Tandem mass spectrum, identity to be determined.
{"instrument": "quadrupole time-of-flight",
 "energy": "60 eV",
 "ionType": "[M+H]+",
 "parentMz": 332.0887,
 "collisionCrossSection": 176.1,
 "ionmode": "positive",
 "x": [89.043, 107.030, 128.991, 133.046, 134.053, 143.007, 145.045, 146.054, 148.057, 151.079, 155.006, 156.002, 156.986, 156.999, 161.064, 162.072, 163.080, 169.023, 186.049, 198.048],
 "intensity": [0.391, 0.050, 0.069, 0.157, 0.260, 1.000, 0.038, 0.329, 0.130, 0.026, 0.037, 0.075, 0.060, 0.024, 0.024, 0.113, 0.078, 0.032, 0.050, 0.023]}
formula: C15H19ClFNO2S
groups: amide, thioether, benzene ring, aryl fluoride, aryl chloride
smiles: S(C)C(CC)C(=O)NC1CCOC1c1ccc(Cl)c(F)c1
